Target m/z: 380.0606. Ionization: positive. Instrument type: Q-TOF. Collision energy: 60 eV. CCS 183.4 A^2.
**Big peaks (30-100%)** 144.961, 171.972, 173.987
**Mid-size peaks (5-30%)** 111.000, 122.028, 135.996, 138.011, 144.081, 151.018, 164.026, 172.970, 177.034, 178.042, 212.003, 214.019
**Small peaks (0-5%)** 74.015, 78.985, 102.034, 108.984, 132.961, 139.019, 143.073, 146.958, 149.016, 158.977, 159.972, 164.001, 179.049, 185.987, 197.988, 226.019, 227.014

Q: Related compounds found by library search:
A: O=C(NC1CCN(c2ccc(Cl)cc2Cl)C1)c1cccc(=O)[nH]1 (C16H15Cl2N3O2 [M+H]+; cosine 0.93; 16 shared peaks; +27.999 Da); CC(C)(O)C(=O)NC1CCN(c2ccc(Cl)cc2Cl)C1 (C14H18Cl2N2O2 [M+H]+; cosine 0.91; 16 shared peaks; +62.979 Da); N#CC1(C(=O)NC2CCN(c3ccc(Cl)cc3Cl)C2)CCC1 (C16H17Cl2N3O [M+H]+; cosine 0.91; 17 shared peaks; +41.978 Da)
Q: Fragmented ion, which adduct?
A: [M+H]+
Q: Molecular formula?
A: C14H19Cl2N3O3S
Q: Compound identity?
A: N-[1-(2,4-dichlorophenyl)pyrrolidin-3-yl]-2-(N-methylmethanesulfonamido)acetamide
Q: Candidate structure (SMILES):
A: CN(CC(=O)NC1CCN(c2ccc(Cl)cc2Cl)C1)S(C)(=O)=O
